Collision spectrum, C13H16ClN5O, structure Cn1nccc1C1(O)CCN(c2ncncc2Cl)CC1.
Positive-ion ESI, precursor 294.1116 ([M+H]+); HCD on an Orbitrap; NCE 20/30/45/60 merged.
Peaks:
294.1113   81% C13H17ClN5O+
147.0912   8% C9H11N2+
142.0162   78% C5H5ClN3+
135.0912   100% C8H11N2+
131.0002   13%
115.0052   6% C4H4ClN2+
109.0391   13% C5H5N2O+
83.0599   7% C4H7N2+
